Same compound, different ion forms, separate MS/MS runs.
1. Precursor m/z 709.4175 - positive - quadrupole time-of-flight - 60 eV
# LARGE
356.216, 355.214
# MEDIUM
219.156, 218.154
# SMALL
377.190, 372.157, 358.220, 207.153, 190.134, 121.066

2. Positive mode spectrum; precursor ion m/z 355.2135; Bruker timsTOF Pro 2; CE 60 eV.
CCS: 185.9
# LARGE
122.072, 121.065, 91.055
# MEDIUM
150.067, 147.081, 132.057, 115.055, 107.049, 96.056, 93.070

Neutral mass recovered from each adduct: 354.2051 from 709.4175 as [2M+H]+, 354.2062 from 355.2135 as [M+H]+.
Question: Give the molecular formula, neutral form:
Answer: C20H26N4O2
Question: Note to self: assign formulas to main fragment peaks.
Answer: from the [M+H]+ precursor, 150.067 C7H8N3O+, 147.081 C10H11O+, 122.072 C6H8N3+, 121.065 C8H9O+, 91.055 C7H7+
Question: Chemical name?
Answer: 2-(2-methoxyphenyl)-5-methyl-1-{5H,6H,7H,8H-[1,2,4]triazolo[4,3-a]pyridine-6-carbonyl}piperidine
Question: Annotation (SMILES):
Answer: COc1ccccc1C1CCC(C)CN1C(=O)C1CCc2nncn2C1
